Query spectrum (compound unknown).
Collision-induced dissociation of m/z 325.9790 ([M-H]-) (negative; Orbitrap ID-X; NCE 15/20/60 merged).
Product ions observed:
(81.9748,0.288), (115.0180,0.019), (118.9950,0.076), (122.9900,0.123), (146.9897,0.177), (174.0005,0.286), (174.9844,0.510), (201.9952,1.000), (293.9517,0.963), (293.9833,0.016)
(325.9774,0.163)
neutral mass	326.9871
precursor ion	C12H8NO6S2-
fragments	293.9517 C11H4NO5S2-, 201.9952 C10H4NO2S-, 174.0005 C9H4NOS-, 146.9897 C8H3OS-, 118.9950 C7H3S-
neutral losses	CH4O (methanol) to 293.9517
formula	C12H9NO6S2
rdbe	9
groups	ester; methoxy; sulfonamide; furan; thiophene
smiles	COC(=O)C1=C(O)c2sc(-c3ccco3)cc2S(=O)(=O)N1
